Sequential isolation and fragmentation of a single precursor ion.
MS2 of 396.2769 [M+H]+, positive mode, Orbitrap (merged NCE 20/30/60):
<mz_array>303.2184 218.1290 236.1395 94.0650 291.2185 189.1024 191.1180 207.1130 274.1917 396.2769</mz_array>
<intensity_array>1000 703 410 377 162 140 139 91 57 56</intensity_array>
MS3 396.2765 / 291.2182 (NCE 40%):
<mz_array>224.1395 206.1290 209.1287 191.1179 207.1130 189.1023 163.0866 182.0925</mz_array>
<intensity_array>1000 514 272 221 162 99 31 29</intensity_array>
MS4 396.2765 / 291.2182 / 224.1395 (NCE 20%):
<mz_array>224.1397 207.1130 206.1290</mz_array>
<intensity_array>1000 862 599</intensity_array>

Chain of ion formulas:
C23H34N5O+, minus C7H7N gives C16H27N4O+
1. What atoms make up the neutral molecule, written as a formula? C23H33N5O
2. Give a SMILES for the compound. CCCn1nc(C(=O)N2CCCCC2)c2c1CCC(NCCc1ccncc1)C2
